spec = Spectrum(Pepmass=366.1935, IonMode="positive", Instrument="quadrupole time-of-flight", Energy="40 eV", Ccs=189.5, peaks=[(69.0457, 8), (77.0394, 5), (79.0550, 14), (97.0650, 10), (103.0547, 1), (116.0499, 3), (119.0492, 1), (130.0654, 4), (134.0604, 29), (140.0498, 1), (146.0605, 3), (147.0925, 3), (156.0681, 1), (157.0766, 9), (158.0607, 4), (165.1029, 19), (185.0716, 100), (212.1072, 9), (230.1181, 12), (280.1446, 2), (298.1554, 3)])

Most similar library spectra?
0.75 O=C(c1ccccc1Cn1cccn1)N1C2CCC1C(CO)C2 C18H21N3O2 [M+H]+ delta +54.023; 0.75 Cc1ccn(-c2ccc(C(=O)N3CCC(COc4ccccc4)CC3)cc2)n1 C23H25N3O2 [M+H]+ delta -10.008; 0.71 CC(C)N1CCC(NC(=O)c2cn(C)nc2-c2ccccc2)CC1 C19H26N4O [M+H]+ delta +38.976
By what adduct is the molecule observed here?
[M+H]+
Which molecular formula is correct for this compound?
C20H23N5O2
Connectivity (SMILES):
O=C(NC1CC(Cn2cccn2)CC1O)c1ccccc1Cn1cccn1
